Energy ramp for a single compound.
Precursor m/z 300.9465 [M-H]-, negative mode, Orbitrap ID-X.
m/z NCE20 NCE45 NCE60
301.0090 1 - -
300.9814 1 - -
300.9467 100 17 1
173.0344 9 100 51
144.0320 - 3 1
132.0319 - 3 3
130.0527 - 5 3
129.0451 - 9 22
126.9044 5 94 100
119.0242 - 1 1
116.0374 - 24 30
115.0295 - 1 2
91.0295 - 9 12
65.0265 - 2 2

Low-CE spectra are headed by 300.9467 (C9H6IN2O2-); high-CE spectra are headed by 126.9044 (I-).
Assign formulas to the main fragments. 173.0344 C9H5N2O2-; 129.0451 C8H5N2-; 126.9044 I-; 116.0374 C7H4N2-. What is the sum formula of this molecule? C9H7IN2O2. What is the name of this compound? Methyl 5-iodo-1H-indazole-6-carboxylate. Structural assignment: c1c(I)c(C(=O)OC)cc2[nH]ncc12.
